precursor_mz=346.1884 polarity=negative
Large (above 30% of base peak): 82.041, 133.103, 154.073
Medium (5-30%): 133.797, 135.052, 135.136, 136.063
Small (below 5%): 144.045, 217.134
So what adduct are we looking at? [M+HCOO]-
Possible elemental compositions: C16H23N5O (-0.2 ppm), C16H31NS2 (+1.3 ppm), C8H24FN7O4 (+9.4 ppm); 11 CHNOPSFCl formulas within 10 ppm
What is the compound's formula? C16H23N5O
Which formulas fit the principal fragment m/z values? 217.134 C13H17N2O-, 154.073 C5H8N5O-, 136.063 C5H6N5-, 133.103 C10H13-, 82.041 C3H4N3-
Compute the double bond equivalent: 8
Deduced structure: Cc1cc(C)c(CCNC(=O)NCc2ncnn2C)c(C)c1
Instrument: Bruker timsTOF Pro 2
Collision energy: 40 eV
CCS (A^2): 189.7
